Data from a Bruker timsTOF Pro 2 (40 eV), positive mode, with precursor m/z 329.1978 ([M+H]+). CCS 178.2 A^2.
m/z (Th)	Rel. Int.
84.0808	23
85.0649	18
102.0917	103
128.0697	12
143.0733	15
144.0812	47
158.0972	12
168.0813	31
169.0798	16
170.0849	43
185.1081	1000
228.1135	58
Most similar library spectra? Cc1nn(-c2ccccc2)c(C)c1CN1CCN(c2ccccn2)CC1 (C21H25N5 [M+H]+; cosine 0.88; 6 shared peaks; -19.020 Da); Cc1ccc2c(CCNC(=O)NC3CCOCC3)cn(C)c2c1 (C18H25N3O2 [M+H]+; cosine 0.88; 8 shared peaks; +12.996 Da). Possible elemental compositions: C11H24N10S (-0.3 ppm), C10H26ClFN8O (+0.9 ppm), C18H24N4O2 (+1.8 ppm), C11H21FN10O (+6.5 ppm); 29 CHNOPSFCl formulas within 10 ppm. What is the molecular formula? C18H24N4O2. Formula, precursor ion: C18H25N4O2+. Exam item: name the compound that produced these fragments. (2S)-N-{[2-(3,5-dimethyl-1H-pyrazol-1-yl)phenyl]methyl}-2-(hydroxymethyl)pyrrolidine-1-carboxamide. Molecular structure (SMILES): C(NC(=O)N1CCCC1CO)c1ccccc1-n1nc(C)cc1C.
